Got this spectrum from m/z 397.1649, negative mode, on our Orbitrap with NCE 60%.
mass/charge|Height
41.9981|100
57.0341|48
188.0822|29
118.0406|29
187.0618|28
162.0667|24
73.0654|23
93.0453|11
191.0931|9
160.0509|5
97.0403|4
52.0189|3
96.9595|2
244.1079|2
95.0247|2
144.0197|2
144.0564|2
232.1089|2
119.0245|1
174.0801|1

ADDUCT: [M+Cl]-
FORMULA: C18H26N4O4
NAME: tert-butyl 3-[2-(2-methylpropanamido)pyridine-3-amido]azetidine-1-carboxylate
SMILES: CC(C)C(=O)Nc1ncccc1C(=O)NC1CN(C(=O)OC(C)(C)C)C1
